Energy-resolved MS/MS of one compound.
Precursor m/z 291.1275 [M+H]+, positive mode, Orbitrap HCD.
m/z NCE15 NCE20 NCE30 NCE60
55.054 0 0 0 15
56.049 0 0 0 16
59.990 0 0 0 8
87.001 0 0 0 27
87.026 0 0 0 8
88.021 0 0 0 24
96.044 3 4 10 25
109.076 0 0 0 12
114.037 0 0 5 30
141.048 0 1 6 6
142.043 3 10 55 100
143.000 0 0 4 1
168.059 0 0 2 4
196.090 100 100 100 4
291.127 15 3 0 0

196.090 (C9H14N3S+) rules the low-energy spectrum, and 142.043 (C5H8N3S+) rules the high-energy one.
Which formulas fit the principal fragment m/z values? 196.090 C9H14N3S+; 142.043 C5H8N3S+; 96.044 C5H6NO+; 87.001 C2H3N2S+; 56.049 C3H6N+; 55.054 C4H7+. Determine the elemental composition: C14H18N4OS. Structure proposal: CCc1nsc(N2CCC(Oc3ccccn3)CC2)n1.
